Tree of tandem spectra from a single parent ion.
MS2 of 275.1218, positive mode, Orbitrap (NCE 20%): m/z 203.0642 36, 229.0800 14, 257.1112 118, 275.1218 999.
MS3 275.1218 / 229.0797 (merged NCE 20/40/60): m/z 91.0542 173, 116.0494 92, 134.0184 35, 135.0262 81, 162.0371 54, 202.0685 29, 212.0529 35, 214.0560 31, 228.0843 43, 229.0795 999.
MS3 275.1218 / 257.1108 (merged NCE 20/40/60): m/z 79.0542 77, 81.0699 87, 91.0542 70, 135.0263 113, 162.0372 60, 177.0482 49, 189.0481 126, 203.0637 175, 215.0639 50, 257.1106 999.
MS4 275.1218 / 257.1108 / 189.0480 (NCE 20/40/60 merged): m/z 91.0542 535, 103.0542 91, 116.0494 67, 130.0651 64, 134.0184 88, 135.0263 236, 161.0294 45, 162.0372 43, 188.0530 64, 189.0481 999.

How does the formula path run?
C15H19N2OS+, minus C2H6O gives C13H13N2S+
C15H19N2OS+, minus H2O gives C15H17N2S+, minus C5H8 gives C10H9N2S+
1. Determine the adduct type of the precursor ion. [M+H]+
2. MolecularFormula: C15H18N2OS
3. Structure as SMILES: OC1CCCN(c2ncc(-c3ccccc3)s2)CC1
